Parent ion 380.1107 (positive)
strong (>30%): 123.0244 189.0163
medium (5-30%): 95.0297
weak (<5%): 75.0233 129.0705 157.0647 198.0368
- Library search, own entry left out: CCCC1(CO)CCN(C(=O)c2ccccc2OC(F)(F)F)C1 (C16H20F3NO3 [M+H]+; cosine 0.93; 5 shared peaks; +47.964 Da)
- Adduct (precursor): [M+H]+
- Formula: C19H16F3NO4
- Identify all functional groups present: carboxylic acid, amide, benzene ring, pyrrolidine, trifluoromethyl
- Any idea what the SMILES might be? O=C(O)C1CN(C(=O)c2ccccc2OC(F)(F)F)CC1c1ccccc1
- Instrument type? Bruker timsTOF Pro 2
- Energy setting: 40 eV
- CCS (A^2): 178.2
